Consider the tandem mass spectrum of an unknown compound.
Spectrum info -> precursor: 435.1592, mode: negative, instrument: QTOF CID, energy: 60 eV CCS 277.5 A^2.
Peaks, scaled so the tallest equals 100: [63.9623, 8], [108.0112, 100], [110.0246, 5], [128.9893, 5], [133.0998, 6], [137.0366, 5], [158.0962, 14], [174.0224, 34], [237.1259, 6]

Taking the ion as [M+HCOO]-, the neutral mass is 435.1592 - 44.9982 = 390.1610 Da.
Formula: C20H26N2O4S, -0.8 ppm, RDBE 9 (one of 117 candidates at 10 ppm).
Breaking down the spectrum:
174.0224 C6H8NO3S-, loss of C15H19NO3
158.0962 C11H12N-, loss of C10H15NO6S
110.0246 C5H4NO2-, loss of C16H23NO4S
108.0112 C2H6NO2S-, loss of C19H21NO4
63.9623 O2S-, loss of C21H27N2O4
Cleaved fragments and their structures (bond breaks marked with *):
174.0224 *c1coc(S(=O)(=O)N(C)C)c1
110.0246 *NC(=O)c1coc(*)c1
108.0112 *S(=O)(=O)N(C)C
The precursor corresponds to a C20H26N2O4S species with structure CC(C)c1ccc2c(c1)C(NC(=O)c1coc(S(=O)(=O)N(C)C)c1)CCC2.
